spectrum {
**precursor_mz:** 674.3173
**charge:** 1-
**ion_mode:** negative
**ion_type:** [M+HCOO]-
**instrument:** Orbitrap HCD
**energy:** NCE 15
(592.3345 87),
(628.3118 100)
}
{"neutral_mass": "629.3191", "formula": "C29H48ClN5O8", "precursor_ion": "C30H49ClN5O10-", "fragments": "628.3118 C29H47ClN5O8-; 592.3345 C29H46N5O8-", "neutral_losses": "CH2O2 (formic acid from the adduct) to 628.3118", "smiles": "CCC(C)C1NC(=O)C2CCCN2C(=O)C(CC(O)CCl)OC(=O)CCNC(=O)C(C)N(C)C(=O)C(C(C)C)N(C)C1=O", "name": "Destruxin chl", "reported_from": "Metarhizium anisopliae"}
